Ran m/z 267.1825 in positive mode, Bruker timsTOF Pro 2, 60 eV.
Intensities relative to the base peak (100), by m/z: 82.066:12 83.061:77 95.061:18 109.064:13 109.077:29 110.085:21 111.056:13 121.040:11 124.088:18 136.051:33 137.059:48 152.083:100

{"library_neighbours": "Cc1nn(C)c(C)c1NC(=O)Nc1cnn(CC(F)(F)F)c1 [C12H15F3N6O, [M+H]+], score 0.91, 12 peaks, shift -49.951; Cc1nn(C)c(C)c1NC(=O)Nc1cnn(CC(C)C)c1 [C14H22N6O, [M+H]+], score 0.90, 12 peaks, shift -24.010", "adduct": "[M+H]+", "neutral_mass": "266.1743", "formula": "C13H22N4O2", "fragments": "152.083 C7H10N3O+, 136.051 C6H6N3O+, 83.061 C4H7N2+", "groups": "alcohol, urea, pyrazole", "smiles": "n1(C)nc(C)c(NC(=O)N(C)CC2(O)CCC2)c1C"}
